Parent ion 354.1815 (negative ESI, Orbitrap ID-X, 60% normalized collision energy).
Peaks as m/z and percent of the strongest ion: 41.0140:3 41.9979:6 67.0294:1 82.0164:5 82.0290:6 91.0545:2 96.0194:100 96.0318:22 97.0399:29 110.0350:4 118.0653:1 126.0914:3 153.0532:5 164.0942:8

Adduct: [M-H]-
Neutral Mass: 355.1896
Diagnostic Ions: 41.9979 = cyanate
Formula: C20H25N3O3
Smiles: Cc1cc(NC(=O)C(Cc2ccccc2)NC(=O)C2CCCCC2)no1
